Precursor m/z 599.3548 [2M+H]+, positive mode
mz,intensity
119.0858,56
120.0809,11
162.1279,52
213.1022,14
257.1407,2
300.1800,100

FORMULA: C16H21N5O
GROUPS: lactam; tertiary amine; benzene ring
SMILES: N1CCn2c(CN(C)Cc3cc(C)ccc3C)nnc2C1=O
NAME: 3-({[(2,5-dimethylphenyl)methyl](methyl)amino}methyl)-5H,6H,7H,8H-[1,2,4]triazolo[4,3-a]pyrazin-8-one
INSTRUMENT: Bruker timsTOF Pro 2
COLLISION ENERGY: stepped 20/40/60 eV
CCS: 236.0
